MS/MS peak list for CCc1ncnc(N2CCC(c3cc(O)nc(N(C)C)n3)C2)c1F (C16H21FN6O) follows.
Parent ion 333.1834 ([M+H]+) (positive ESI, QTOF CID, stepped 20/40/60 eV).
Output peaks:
mz,intensity,formula
122.061,9,
147.057,2,C8H7N2O+
154.078,12,C7H9FN3+
180.114,11,C9H14N3O+
192.113,11,C10H14N3O+
218.110,9,
220.126,3,
246.105,10,
288.127,6,C14H15FN5O+
333.186,100,C16H22FN6O+
CCS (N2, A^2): 179.1
